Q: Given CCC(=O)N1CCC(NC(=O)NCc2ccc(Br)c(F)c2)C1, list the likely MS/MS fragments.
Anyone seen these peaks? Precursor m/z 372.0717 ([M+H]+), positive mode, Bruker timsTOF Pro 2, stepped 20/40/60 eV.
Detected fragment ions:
143.1184 -> 100 C7H15N2O+, 87.0918 -> 54 C4H11N2+, 70.0652 -> 33 C4H8N+, 186.9560 -> 28 C7H5BrF+, 113.0719 -> 19 C5H9N2O+, 372.0717 -> 19 C15H20BrFN3O2+, 169.0972 -> 19 C8H13N2O2+
CCS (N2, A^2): 173.7
